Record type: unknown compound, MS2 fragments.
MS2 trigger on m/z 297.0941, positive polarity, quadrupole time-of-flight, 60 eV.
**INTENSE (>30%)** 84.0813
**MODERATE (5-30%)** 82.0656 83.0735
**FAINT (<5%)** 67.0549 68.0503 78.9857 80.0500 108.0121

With [M+H]+ as the ion type, we get M = 297.0941 - 1.0073 = 296.0868.
At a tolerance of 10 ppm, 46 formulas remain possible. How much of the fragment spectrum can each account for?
C8H14F2N6O2S +0.4 ppm, 100%
C10H20N2O4S2 +1.3 ppm, 100%
C9H15F2N4O3P +6.2 ppm, 100%
Coverage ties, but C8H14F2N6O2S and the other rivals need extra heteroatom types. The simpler C10H20N2O4S2 is right (+1.3 ppm; RDBE 2).
Candidate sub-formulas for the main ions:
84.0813 C5H10N+, loss of C5H11NO4S2; tetrahydropyridinium (piperidine type)
83.0735 C5H9N+, loss of C5H12NO4S2
82.0656 C5H8N+, loss of C5H13NO4S2
78.9857 CH3O2S+, loss of C9H18N2O2S
68.0503 C4H6N+, loss of C6H15NO4S2
Interpreted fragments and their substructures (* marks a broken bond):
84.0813 *C1CCCN(*)C1
83.0735 *C1CCCN(*)C1
82.0656 *C1CCCN(*)C1
78.9857 *S(C)(=O)=O
Compound: CC1(S(=O)(=O)NC2CCCN(S(C)(=O)=O)C2)CC1; Formula: C10H20N2O4S2
